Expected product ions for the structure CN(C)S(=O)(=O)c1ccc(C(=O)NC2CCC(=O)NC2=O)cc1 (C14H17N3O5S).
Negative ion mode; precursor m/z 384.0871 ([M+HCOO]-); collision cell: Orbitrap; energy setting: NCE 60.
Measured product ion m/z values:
41.9981 999
82.0293 725
141.0009 451
230.0688 469
